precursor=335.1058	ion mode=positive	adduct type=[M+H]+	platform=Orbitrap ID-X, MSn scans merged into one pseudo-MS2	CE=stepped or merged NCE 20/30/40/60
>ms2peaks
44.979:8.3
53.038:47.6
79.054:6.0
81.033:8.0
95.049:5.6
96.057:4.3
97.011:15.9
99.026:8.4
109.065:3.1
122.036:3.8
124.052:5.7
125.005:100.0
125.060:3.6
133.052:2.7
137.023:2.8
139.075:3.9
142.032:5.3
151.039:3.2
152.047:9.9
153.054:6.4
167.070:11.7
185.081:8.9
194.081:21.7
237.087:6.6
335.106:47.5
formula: C16H18N2O4S
smiles: COc1cc(C=NNC(=O)c2sccc2C)cc(OC)c1OC
